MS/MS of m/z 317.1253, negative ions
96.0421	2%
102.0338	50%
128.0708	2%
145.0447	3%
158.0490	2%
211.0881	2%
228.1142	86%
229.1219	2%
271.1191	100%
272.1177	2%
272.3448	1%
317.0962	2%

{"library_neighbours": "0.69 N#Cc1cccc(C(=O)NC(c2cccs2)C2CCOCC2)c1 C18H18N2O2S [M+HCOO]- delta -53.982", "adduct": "[M+HCOO]-", "formula": "C14H16N4O2", "fragments": "271.1191 C14H15N4O2-; 228.1142 C13H14N3O-; 102.0338 C7H4N-", "groups": "amide, primary amine, benzene ring, pyrrolidine", "smiles": "NCC1CCCN1C(=O)c1ccc(-c2ncon2)cc1", "instrument": "Bruker timsTOF Pro 2", "collision_energy": "20/40/60 eV combined", "ccs": "172.6"}
